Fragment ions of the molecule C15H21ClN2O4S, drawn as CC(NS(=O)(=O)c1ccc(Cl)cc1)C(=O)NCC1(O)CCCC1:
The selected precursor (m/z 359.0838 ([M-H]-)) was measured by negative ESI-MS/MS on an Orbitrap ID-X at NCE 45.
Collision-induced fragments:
63.9622 2
111.0005 4
114.0919 6
126.0110 7
126.9951 3
141.0010 6
174.9620 100
189.9729 72
215.9884 7
254.9859 3
359.0832 4
